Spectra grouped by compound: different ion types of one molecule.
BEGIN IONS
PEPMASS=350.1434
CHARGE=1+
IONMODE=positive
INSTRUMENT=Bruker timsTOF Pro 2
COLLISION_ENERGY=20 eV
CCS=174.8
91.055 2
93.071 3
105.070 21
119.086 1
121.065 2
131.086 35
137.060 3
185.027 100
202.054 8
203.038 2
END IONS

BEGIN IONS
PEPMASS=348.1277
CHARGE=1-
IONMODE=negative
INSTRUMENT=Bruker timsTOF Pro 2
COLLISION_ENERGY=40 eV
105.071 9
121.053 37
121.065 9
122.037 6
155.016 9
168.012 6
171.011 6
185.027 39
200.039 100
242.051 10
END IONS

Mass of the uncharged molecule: 349.1361 from 350.1434 as [M+H]+, 349.1350 from 348.1277 as [M-H]-.
{"formula": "C18H23NO4S", "fragments": "from the [M-H]- precursor, 200.039 C8H10NO3S-, 185.027 C8H9O3S-, 155.016 C7H7O2S-, 121.065 C8H9O-, 105.071 C8H9-", "smiles": "COc1ccc(C)cc1S(=O)(=O)NC(CO)Cc1ccccc1C", "name": "N-[1-hydroxy-3-(2-methylphenyl)propan-2-yl]-2-methoxy-5-methylbenzene-1-sulfonamide"}
